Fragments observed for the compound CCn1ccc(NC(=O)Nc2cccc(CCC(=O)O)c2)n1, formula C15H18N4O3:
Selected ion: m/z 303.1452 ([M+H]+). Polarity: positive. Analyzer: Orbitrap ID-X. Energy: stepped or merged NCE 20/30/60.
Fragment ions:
82.040  6 "C3H4N3+"
84.055  9 "C3H6N3+"
103.054  3 "C8H7+"
106.065  45 "C7H8N+"
110.035  49 "C4H4N3O+"
112.087  42 "C5H10N3+"
120.081  30 "C8H10N+"
138.066  100 "C6H8N3O+"
148.075  70 "C9H10NO+"
166.086  11 "C9H12NO2+"
174.055  5 "C10H8NO2+"
303.145  24 "C15H19N4O3+"
